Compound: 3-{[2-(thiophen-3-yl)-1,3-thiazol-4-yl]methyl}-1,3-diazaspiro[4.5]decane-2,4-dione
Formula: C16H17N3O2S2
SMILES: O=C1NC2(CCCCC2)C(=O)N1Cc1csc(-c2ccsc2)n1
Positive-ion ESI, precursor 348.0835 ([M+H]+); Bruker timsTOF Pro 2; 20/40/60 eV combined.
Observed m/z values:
[70.9953, 14.0]; [98.0966, 7.1] C6H12N+; [110.0061, 12.2]; [152.9830, 3.1]; [153.1026, 2.7] C8H13N2O+; [179.9941, 72.9] C8H6NS2+; [181.9903, 7.1]; [348.0844, 100.0] C16H18N3O2S2+.
